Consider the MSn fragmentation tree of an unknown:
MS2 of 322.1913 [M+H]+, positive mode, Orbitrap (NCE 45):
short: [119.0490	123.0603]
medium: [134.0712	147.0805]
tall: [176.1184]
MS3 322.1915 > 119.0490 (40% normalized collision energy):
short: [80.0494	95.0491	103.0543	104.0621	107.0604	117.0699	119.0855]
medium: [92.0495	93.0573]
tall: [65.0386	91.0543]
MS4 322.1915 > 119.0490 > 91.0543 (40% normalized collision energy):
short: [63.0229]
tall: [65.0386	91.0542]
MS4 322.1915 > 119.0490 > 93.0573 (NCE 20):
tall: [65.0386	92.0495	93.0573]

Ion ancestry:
C20H24N3O+ -(C12H17N3)-> C8H7O+ -(CO)-> C7H7+
{"formula": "C20H23N3O", "smiles": "C=CCc1cccc(CNc2nc3ccccc3n2CCC)c1O"}
